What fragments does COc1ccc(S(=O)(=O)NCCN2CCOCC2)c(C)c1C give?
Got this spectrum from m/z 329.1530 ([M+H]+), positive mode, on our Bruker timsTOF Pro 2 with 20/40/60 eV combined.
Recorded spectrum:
329.1535 (100, C15H25N2O4S+), 105.0706 (28, C8H9+), 114.0922 (26, C6H12NO+), 100.0764 (20, C5H10NO+), 91.0549 (18, C7H7+), 193.0648 (15), 79.0547 (10, C6H7+), 135.0812 (9, C9H11O+), 107.0863 (9, C8H11+), 77.0391 (8, C6H5+), 151.0760 (8), 199.0430 (6, C9H11O3S+), 103.0549 (5, C8H7+), 115.0548 (4, C9H7+), 70.0656 (4, C4H8N+), 117.0703 (4, C9H9+), 120.0577 (3, C8H8O+), 242.0851 (3, C11H16NO3S+)
CCS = 176.5
